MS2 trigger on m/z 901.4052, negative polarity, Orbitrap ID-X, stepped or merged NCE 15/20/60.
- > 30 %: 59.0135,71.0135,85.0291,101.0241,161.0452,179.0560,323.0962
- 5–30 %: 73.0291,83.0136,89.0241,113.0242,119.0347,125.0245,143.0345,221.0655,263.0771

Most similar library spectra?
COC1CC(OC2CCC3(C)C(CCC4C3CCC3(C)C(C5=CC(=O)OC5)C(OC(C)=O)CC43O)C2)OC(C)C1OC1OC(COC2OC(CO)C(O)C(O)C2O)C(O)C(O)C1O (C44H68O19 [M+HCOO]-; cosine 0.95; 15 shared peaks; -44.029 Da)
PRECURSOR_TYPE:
[M+HCOO]-
From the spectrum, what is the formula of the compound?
C42H64O18
Peak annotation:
161.0452 C6H9O5-, 101.0241 C4H5O3-, 85.0291 C4H5O2-, 71.0135 C3H3O2-, 59.0135 C2H3O2-
Structural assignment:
C1CC2(C)C(CCC3C2CC2C(=C)C(C4=CC(=O)OC4)CCC23O)CC1OC1OC(C)C(OC2OC(COC3OC(CO)C(O)C(O)C3O)C(O)C(O)C2O)C(OC)C1O
Most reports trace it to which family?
Apocynaceae
